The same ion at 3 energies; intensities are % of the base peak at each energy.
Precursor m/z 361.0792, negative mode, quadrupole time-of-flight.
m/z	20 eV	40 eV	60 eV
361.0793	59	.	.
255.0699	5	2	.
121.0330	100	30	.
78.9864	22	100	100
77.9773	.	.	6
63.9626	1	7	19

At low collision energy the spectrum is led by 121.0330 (C4H9O2S-); at high energy, 78.9864 (CH3O2S-) takes over.
Anyone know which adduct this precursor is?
[M-H]-
Neutral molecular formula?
C15H20ClFN2O3S
What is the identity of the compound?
N-[1-(3-chloro-4-fluorophenyl)pyrrolidin-3-yl]-2-(propane-2-sulfonyl)acetamide
Any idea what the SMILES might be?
CC(C)S(=O)(=O)CC(=O)NC1CCN(c2ccc(F)c(Cl)c2)C1
